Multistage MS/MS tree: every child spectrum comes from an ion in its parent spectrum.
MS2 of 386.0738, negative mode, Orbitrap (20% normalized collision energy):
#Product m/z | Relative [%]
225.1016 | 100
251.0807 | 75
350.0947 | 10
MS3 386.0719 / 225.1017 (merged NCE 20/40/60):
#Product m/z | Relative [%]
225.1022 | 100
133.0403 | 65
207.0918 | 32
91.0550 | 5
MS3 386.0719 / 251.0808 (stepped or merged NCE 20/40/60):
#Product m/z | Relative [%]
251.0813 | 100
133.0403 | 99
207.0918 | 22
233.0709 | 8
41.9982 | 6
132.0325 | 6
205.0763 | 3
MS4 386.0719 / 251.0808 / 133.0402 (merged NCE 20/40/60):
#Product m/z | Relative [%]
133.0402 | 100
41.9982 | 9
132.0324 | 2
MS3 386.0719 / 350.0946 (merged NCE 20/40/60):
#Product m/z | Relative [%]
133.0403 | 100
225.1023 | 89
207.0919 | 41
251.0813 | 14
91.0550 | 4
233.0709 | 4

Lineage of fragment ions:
C19H17ClN3O2S-, minus C5H4ClNOS gives C14H13N2O-
C19H17ClN3O2S-, minus C4H6ClNS gives C15H11N2O2-, minus C8H6O gives C7H5N2O-
C19H17ClN3O2S-, minus ClH gives C19H16N3O2S-
- Precursor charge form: [M+Cl]-
- Molecular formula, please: C19H17N3O2S
- What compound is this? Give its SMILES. Cc1ccccc1C(=O)Nc1ccccc1NC(=O)Nc1cccs1
